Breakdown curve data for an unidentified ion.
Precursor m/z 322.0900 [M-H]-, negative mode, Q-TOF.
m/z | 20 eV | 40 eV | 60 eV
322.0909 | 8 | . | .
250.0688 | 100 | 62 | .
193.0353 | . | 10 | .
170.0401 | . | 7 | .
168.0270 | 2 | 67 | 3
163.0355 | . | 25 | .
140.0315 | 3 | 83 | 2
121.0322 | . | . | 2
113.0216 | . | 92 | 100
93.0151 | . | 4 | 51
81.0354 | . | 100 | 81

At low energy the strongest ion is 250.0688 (C13H10F2NO2-), but at high energy 113.0216 (C6H3F2-) outgrows it.
fragments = 250.0688 C13H10F2NO2-; 168.0270 C8H4F2NO-; 140.0315 C7H4F2N-; 113.0216 C6H3F2-; 93.0151 C6H2F-
formula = C16H15F2NO4
smiles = Cc1cc(C(=O)N(CCC(=O)O)Cc2ccc(F)c(F)c2)co1
